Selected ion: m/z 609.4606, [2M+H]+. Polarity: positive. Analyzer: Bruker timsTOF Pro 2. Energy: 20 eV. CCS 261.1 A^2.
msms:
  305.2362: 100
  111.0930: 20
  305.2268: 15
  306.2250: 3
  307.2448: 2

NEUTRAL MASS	304.2263
FORMULA	C17H28N4O
FRAGMENTS	305.2362 C17H29N4O+; 111.0930 C6H11N2+
NAME	N-[(3-ethyl-1-methyl-1H-pyrazol-4-yl)methyl]-3-methyl-octahydro-1H-indole-1-carboxamide
SMILES	CCc1nn(C)cc1CNC(=O)N1CC(C)C2CCCCC21
